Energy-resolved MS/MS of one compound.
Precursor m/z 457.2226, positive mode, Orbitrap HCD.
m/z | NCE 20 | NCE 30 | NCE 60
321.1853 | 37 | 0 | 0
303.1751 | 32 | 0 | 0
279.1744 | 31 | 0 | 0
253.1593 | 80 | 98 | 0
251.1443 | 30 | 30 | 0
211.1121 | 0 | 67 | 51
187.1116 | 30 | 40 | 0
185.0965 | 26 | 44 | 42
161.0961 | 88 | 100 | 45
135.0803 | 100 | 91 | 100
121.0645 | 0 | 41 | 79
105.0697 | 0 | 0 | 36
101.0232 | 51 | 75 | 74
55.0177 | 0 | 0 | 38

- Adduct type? [M+H-H2O]+
- What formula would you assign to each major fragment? 321.1853 C22H25O2+; 303.1751 C22H23O+; 279.1744 C20H23O+; 253.1593 C18H21O+; 211.1121 C15H15O+; 187.1116 C13H15O+; 185.0965 C13H13O+; 161.0961 C11H13O+
- Deduce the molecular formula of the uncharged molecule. C26H34O8
- Molecule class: Lipids and lipid-like molecules > Steroids and steroid derivatives > Pregnane steroids
- What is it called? Methylprednisolone hemisuccinate
- Top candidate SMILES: CC1CC2C(C(O)CC3(C)C2CCC3(O)C(=O)COC(=O)CCC(=O)O)C2(C)C=CC(=O)C=C12
